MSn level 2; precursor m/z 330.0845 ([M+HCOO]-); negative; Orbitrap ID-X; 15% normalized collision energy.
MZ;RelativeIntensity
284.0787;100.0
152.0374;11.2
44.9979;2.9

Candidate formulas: C13H11N5O3 (+0.4 ppm), C10H20FNO3S2 (-2.0 ppm), C8H14F3N5OS (-2.9 ppm), C9H15F3N3O2P (+3.2 ppm), C10H12FN5O4 (-3.6 ppm); 13 CHNOPSFCl formulas within 5 ppm
Give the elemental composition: C10H12FN5O4
Major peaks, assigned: 284.0787 C10H11FN5O4-; 152.0374 C5H3FN5-
Functional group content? alcohol; imidazole; pyrimidine; aryl fluoride
Elucidated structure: n1cn(C2OC(CO)C(O)C2O)c2nc(F)nc(N)c12
Common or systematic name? Fludarabine
